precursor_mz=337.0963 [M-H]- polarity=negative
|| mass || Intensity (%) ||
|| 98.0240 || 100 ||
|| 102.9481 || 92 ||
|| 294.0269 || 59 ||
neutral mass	338.1033
formula	C16H19ClN2O4
groups	amide, imide, methoxy, benzene ring, aryl chloride
smiles	COC(C)(CNC(=O)CN1C(=O)CCC1=O)c1cccc(Cl)c1
instrument	Orbitrap ID-X
collision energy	NCE 60%
